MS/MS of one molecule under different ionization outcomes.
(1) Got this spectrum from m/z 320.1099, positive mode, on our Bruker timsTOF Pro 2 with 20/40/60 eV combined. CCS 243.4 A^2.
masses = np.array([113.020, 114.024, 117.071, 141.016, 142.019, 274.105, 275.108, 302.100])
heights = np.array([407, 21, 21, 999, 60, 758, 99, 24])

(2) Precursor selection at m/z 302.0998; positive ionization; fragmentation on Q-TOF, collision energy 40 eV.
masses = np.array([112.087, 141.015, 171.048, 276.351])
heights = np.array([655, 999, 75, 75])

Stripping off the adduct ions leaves 319.1026 from 320.1099 as [M+H]+; 319.1031 from 302.0998 as [M+H-H2O]+.
FORMULA: C17H15F2NO3
FRAGMENTS: from the [M+H-H2O]+ precursor, 141.015 C7H3F2O+
SMILES: CC(CNC(=O)c1cc(F)cc(F)c1)(C(=O)O)c1ccccc1
